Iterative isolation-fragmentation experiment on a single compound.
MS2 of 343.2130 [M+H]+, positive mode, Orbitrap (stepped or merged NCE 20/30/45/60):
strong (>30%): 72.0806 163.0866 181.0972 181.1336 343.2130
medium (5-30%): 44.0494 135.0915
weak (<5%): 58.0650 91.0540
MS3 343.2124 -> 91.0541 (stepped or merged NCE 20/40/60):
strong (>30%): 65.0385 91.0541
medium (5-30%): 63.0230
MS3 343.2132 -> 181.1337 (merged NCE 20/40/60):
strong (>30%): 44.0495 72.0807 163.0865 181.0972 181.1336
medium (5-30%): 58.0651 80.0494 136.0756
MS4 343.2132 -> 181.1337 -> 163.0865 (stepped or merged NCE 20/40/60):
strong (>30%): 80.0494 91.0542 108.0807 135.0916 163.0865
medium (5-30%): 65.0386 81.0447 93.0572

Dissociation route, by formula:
C19H27N4O2+ -(C12H20N4O2)-> C7H7+
C19H27N4O2+ -(C9H10N2O)-> C10H17N2O+ -(CH6)-> C9H11N2O+
Q: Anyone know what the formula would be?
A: C19H26N4O2
Q: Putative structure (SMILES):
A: CN(C)CCOc1ccc(NC(=O)c2n[nH]c3c2CCCCC3)cc1
